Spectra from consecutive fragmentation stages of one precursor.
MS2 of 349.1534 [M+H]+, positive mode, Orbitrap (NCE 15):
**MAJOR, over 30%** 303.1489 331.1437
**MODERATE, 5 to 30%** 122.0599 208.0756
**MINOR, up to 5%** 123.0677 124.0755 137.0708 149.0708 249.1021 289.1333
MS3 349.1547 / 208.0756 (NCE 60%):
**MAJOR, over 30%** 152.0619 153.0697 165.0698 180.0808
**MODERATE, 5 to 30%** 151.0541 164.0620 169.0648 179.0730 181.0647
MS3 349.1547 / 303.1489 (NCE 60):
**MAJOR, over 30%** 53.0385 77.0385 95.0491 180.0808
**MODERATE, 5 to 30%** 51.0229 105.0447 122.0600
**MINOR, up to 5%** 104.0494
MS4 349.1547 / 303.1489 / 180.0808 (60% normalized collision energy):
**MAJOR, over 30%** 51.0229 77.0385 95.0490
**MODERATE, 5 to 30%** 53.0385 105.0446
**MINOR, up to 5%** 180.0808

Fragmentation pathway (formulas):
C21H21N2O3+, minus C7H11NO2 gives C14H10NO+
C21H21N2O3+, minus CH2O2 gives C20H19N2O+, minus C7H9NO gives C13H10N+
Q: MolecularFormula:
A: C21H20N2O3
Q: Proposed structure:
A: CC(=NNC(=O)C(O)(c1ccccc1)c1ccccc1)c1ccc(C)o1
